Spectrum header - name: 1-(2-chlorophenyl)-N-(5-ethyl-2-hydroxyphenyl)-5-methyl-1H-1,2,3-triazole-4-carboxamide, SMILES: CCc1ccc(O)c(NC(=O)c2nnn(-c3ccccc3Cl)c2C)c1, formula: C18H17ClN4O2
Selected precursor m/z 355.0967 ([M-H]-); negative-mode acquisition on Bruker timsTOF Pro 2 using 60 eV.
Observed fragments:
-----
• 90.0350 — 8 <C6H4N->
• 121.0650 — 2 <C8H9O->
• 126.0113 — 9
• 128.0510 — 14 <C9H6N->
• 131.0377 — 100
• 146.0616 — 17 <C9H8NO->
• 147.0323 — 86
• 148.0768 — 2 <C9H10NO->
• 160.0383 — 2
• 162.0561 — 39 <C9H8NO2->
• 164.0283 — 26
-----
